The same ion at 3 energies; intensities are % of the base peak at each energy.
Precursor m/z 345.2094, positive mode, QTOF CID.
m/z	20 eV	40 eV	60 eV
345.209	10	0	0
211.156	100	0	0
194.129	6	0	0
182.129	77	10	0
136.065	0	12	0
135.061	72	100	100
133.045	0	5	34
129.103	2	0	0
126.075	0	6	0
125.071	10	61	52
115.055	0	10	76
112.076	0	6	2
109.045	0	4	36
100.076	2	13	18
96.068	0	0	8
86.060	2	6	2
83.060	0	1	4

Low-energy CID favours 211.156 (C10H19N4O+), whereas high-energy CID favours 135.061 (C9H8F+).
What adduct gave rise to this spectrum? [M+H]+
Top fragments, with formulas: 211.156 C10H19N4O+; 182.129 C9H16N3O+; 135.061 C9H8F+; 133.045 C9H6F+; 125.071 C6H9N2O+; 115.055 C9H7+; 109.045 C7H6F+; 100.076 C5H10NO+
Molecular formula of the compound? C19H25FN4O
Structure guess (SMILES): CN1CCOC(CNC2CCc3ccc(F)cc32)C1c1ccnn1C
